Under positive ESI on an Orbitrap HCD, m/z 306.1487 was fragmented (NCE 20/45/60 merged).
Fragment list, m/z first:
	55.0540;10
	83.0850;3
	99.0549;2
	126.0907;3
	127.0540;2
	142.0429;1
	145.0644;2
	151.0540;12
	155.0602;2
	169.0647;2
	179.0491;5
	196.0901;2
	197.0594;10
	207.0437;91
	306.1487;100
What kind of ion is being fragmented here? [M+H]+
So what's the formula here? C20H19NO2
Q: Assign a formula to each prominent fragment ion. 207.0437 C14H7O2+, 197.0594 C13H9O2+, 179.0491 C13H7O+, 151.0540 C12H7+, 55.0540 C4H7+
Structure, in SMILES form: CC1CCN(C(=O)c2ccc3c(c2)C(=O)c2ccccc2-3)CC1
